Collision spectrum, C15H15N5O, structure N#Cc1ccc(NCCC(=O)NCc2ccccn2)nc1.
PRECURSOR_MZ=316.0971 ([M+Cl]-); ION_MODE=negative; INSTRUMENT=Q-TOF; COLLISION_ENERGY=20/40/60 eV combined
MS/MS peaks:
Intense (> 30 %)	118.041 280.120
Moderate (5–30 %)	149.073
Faint (≤ 5 %)	92.050 107.062 133.041
